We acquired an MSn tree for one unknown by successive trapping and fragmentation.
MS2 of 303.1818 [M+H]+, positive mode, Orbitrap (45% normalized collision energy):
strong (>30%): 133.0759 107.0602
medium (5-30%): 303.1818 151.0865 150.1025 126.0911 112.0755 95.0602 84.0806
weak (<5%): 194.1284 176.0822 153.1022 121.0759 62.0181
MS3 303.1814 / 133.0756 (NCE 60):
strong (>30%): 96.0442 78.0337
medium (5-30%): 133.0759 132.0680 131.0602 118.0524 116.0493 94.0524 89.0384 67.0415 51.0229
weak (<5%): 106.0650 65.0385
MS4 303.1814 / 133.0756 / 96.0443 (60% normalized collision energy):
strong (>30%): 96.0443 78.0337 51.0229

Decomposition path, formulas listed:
C16H23N4O2+, minus C8H14N2O2 gives C8H9N2+
Formula: C16H22N4O2
Smiles: c1cccc(N2CC(NC(=O)C3CCN(C(C)=O)CC3)C2)n1
